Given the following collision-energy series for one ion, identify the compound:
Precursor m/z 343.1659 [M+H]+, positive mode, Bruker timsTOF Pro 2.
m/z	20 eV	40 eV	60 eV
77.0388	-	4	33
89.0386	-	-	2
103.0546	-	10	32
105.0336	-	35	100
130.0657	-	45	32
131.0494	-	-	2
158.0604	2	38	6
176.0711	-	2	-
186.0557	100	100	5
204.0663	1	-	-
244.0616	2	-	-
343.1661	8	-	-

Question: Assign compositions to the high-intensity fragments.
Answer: 186.0557 C11H8NO2+; 158.0604 C10H8NO+; 130.0657 C9H8N+; 77.0388 C6H5+
Question: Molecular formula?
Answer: C19H22N2O4
Question: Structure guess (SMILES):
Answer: Cc1nc(C(=O)OCC(=O)NC2CCCCC2)c(-c2ccccc2)o1
Question: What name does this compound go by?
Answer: (cyclohexylcarbamoyl)methyl 2-methyl-5-phenyl-1,3-oxazole-4-carboxylate
